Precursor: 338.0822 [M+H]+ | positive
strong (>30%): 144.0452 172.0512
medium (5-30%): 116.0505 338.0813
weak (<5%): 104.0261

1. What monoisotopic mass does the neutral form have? 337.0746
2. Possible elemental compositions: C15H11N7OS (+1.0 ppm), C17H17F2NS2 (-6.3 ppm), C11H23Cl2FNO3P (-8.1 ppm); 92 CHNOPSFCl formulas within 10 ppm
3. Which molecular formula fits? C15H11N7OS
4. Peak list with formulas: 172.0512 C9H6N3O+
5. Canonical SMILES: O=C(Nc1nnc(-c2cccs2)[nH]1)c1ccc(-n2ccnn2)cc1
6. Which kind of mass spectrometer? Bruker timsTOF Pro 2
7. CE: 20 eV
8. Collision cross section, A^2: 183.6
